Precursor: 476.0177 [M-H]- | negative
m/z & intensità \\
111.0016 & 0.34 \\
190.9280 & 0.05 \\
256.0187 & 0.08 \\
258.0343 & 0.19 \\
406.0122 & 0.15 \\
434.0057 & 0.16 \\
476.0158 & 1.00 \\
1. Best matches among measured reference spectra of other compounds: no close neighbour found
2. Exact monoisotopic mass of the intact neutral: 477.0252
3. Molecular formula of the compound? C15H13F6N3O4S2
4. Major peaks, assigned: 434.0057 C13H10F6N3O3S2-, 406.0122 C12H10F6N3O2S2-
5. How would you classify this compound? Benzene and substituted derivatives / Sulfanilides
6. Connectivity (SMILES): CC(=O)Nc1nc(C)c(S(=O)(=O)Nc2ccc(C(O)(C(F)(F)F)C(F)(F)F)cc2)s1
7. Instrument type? Orbitrap ID-X
8. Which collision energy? NCE 20
